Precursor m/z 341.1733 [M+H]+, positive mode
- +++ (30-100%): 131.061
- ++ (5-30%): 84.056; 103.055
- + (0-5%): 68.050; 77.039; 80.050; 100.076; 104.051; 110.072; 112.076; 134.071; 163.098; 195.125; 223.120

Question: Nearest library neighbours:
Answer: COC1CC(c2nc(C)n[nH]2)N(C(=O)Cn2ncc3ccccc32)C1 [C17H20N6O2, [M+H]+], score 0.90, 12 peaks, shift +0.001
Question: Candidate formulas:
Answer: C16H25ClN4O2 (-1.7 ppm), C19H23F3O2 (+3.0 ppm), C17H20N6O2 (+3.7 ppm), C16H30ClFO2S (+6.2 ppm); 45 CHNOPSFCl formulas within 10 ppm
Question: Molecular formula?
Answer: C17H20N6O2
Question: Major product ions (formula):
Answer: 131.061 C8H7N2+, 112.076 C6H10NO+, 84.056 C3H6N3+
Question: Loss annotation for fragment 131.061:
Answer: C9H14N4O2
Question: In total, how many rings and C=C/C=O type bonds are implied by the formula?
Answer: 11
Question: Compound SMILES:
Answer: COC1CC(c2nncn2C)N(C(=O)Cn2ncc3ccccc32)C1
Question: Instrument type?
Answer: Bruker timsTOF Pro 2
Question: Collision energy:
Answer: 40 eV
Question: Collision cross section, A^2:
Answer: 253.5
